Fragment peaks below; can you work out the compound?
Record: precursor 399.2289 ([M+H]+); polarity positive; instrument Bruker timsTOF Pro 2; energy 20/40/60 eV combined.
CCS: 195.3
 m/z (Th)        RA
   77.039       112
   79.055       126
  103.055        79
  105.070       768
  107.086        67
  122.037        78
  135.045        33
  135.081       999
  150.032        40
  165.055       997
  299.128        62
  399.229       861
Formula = C23H30N2O4
Smiles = COc1ccc(C(=O)N2CCCN(Cc3cc(C)ccc3OC)CC2)c(OC)c1
